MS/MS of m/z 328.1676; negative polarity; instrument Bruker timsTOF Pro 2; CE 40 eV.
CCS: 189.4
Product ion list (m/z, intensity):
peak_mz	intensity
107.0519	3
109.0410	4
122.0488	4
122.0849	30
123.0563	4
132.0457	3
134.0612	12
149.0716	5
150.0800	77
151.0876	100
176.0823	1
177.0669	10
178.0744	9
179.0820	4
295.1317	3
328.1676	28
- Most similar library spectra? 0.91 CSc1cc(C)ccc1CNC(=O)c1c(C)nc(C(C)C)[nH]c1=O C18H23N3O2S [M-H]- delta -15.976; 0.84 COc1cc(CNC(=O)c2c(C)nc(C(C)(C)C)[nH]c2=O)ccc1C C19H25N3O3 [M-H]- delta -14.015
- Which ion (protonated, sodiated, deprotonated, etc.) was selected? [M-H]-
- Neutral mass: 329.1739
- Formulas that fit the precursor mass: C18H23N3O3 (+2.8 ppm), C18H23F4N (-5.4 ppm), C13H23F4N3O2 (+6.8 ppm), C11H28FN5OS2 (+8.9 ppm); 34 CHNOPSFCl formulas within 10 ppm
- Which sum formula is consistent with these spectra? C18H23N3O3
- What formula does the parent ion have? C18H22N3O3-
- Structure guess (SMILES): COc1cc(C)ccc1CNC(=O)c1c(C)nc(C(C)C)[nH]c1=O
